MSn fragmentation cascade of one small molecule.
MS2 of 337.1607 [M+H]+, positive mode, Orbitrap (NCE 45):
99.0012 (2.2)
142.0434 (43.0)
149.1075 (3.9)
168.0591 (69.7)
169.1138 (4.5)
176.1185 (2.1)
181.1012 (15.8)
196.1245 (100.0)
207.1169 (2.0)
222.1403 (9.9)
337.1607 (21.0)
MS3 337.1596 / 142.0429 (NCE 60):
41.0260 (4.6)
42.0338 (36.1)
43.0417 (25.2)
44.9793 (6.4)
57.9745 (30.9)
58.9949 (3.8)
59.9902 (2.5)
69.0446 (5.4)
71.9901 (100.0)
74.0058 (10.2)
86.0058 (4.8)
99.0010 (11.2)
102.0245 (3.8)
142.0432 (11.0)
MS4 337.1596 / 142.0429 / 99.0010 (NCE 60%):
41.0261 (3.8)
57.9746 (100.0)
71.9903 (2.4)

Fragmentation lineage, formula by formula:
C15H22FN6S+, minus C10H14FN3 gives C5H8N3S+, minus C2H5N gives C3H3N2S+
Q: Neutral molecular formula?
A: C15H21FN6S
Q: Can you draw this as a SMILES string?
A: Cc1nnc(N2CCN(c3ncnc(C(C)(C)C)c3F)CC2)s1
Q: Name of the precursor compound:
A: 4-Tert-butyl-5-fluoro-6-(4-(5-methyl-1,3,4-thiadiazol-2-yl)piperazin-1-yl)pyrimidine
